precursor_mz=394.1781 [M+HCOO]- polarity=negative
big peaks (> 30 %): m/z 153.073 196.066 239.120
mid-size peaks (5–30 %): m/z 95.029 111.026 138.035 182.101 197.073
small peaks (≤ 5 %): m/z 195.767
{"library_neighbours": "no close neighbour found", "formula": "C18H24FN3O3", "fragments": "239.120 C12H16FN2O2-; 196.066 C9H9FN2O2-; 153.073 C9H10FO-", "groups": "urea, benzene ring, aryl fluoride", "name": "3-[(3,5-dimethyl-1,2-oxazol-4-yl)methyl]-1-{[3-fluoro-4-(propan-2-yloxy)phenyl]methyl}-3-methylurea", "smiles": "Cc1noc(C)c1CN(C)C(=O)NCc1ccc(OC(C)C)c(F)c1", "instrument": "Bruker timsTOF Pro 2", "collision_energy": "40 eV", "ccs": "268.4"}
